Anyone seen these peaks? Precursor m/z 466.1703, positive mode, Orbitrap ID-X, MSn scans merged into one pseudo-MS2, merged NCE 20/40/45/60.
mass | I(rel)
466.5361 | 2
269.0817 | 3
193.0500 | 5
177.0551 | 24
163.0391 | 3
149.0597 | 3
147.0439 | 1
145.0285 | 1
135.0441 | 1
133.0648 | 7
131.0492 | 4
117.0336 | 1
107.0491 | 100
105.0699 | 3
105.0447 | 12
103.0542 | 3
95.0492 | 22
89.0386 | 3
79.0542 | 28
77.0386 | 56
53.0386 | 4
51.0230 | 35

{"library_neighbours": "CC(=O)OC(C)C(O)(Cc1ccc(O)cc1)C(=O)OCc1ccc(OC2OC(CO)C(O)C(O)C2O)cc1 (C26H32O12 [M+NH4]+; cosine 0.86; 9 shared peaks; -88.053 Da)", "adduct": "[M+NH4]+", "neutral_mass": "448.1369", "candidate_formulas": "C22H24O10 (-1.1 ppm), C17H21N8O5P (-1.7 ppm), C15H30ClN2O9P (-2.8 ppm), C11H27Cl2N10O3P (-3.9 ppm); 146 CHNOPSFCl formulas within 5 ppm", "formula": "C22H24O10", "rdbe": "11", "np_class": "Shikimates and Phenylpropanoids > Phenylpropanoids (C6-C3)", "smiles": "O=C(C=Cc1ccc(O)c(O)c1)OCc1ccccc1OC1OC(CO)C(O)C(O)C1O", "name": "populoside"}
